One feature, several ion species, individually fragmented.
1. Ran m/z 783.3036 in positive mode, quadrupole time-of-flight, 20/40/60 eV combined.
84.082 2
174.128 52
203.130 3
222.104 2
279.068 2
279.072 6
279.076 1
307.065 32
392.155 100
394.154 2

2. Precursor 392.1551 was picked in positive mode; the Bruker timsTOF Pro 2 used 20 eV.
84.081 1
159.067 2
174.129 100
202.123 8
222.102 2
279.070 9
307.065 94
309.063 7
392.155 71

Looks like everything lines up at 391.1482 from 783.3036 as [2M+H]+, 391.1478 from 392.1551 as [M+H]+ neutral.
formula: C21H21N5OS
fragments: from the [2M+H]+ precursor, 392.155 C21H22N5OS+; 307.065 C16H11N4OS+; 174.128 C12H16N+
smiles: O=C(C(Sc1nnc2[nH]c3ccccc3n12)c1ccccc1)N1CCCCC1
